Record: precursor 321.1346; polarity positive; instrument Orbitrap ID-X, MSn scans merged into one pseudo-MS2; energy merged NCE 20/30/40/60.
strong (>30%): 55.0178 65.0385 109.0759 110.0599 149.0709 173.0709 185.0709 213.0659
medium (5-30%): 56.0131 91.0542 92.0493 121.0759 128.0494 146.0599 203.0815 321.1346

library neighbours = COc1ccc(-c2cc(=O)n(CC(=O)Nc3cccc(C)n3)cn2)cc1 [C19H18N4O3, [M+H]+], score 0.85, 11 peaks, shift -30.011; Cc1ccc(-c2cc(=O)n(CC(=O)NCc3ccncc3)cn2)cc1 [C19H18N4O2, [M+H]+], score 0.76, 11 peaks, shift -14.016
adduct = [M+H]+
formula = C18H16N4O2
fragments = 213.0659 C12H9N2O2+, 185.0709 C11H9N2O+, 173.0709 C10H9N2O+, 149.0709 C8H9N2O+, 109.0759 C6H9N2+
smiles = Cc1cccnc1NC(=O)Cn1cnc(-c2ccccc2)cc1=O
